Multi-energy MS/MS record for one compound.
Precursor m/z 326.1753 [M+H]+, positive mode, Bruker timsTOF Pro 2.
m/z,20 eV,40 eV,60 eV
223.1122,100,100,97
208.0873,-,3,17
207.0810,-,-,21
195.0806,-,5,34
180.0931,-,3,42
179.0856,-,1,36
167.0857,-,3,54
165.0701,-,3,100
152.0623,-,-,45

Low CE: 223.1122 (C16H15O+) most intense. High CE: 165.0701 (C13H9+) most intense.
formula: C20H23NO3
smiles: CC1Cc2cc(-c3ccc(CNC(=O)C(C)(C)O)cc3)ccc2O1
